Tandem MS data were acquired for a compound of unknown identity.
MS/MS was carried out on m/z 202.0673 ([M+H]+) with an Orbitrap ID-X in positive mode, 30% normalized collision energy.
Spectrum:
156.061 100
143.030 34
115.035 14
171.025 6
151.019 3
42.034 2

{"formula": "C9H9F2NO2", "smiles": "CNC(C(=O)O)c1cc(F)ccc1F", "name": "2-(2,5-difluorophenyl)-2-(methylamino)acetic acid"}
